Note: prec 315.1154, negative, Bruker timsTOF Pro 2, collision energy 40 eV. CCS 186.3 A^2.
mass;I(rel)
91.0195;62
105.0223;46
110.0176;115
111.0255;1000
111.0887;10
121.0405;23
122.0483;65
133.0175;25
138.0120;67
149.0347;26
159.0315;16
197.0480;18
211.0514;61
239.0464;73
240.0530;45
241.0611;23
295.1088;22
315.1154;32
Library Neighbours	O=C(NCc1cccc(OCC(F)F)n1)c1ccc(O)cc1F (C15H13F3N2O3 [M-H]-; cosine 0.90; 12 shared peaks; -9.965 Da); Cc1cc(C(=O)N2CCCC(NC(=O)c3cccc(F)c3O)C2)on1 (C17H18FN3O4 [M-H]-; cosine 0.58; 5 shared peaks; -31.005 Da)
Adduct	[M-H]-
Candidate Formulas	C17H17FN2O3 (+1.1 ppm), C12H18ClFN6O (+3.8 ppm), C12H26ClO5P (+6.4 ppm); 52 CHNOPSFCl formulas within 10 ppm
Formula	C17H17FN2O3
Smiles	O=C(NCc1ccnc(OCC2CC2)c1)c1ccc(O)cc1F
